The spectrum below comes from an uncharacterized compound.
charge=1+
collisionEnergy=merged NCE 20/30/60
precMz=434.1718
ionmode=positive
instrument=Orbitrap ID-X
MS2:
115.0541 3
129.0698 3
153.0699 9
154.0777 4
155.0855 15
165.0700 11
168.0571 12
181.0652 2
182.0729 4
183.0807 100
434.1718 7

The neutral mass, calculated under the [M+H]+ assumption, is 434.1718 - 1.0073 = 433.1645 Da.
A 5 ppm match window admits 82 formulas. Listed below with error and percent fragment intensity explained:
C17H23N9O3S +0.2 ppm, 100%
C25H19N7O -1.3 ppm, 100%
C24H23N3O5 +1.7 ppm, 100%
Coverage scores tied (C24H23N3O5, C25H19N7O); formula set to C24H23N3O5 (+1.7 ppm, RDBE 15).
Product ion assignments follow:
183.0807 C13H11O+, loss of C11H13N3O4
182.0729 C13H10O+, loss of C11H14N3O4
168.0571 C12H8O+, loss of C12H16N3O4
165.0700 C13H9+, loss of C11H15N3O5
155.0855 C12H11+, loss of C12H13N3O5
154.0777 C12H10+, loss of C12H14N3O5
153.0699 C12H9+, loss of C12H15N3O5
Candidate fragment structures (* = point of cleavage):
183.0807 *Cc1cccc(Oc2ccccc2)c1
182.0729 *Cc1cccc(Oc2ccccc2)c1
168.0571 *c1cccc(Oc2ccccc2)c1
Conclusion: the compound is O(c1ccccc1)c1cccc(CN2CCN(C(=O)Oc3ccc([N+](=O)[O-])cc3)CC2)c1, formula C24H23N3O5.
What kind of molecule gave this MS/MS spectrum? Benzenoids > Benzene and substituted derivatives > Diphenylethers
